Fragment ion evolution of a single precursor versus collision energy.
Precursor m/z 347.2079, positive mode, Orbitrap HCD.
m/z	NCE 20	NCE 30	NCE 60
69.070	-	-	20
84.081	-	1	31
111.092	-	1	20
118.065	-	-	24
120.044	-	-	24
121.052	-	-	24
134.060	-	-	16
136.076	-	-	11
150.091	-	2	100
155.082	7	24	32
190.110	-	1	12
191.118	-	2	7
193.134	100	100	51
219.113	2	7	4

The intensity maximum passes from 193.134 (C11H17N2O+) at low energy to 150.091 (C9H12NO+) at high energy.
adduct: [M+H]+
formula: C18H26N4O3
smiles: COc1ccccc1N1CCN(C(=O)NC2CCCCNC2=O)CC1
